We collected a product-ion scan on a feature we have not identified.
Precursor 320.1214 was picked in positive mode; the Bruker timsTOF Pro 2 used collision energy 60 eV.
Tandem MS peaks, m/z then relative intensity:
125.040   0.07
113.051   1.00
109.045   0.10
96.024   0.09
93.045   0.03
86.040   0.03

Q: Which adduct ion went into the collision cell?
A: [M+H]+
Q: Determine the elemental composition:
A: C16H15F2N3O2
Q: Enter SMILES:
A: O=C(Nc1ccncc1F)NC1CCCOc2cc(F)ccc21
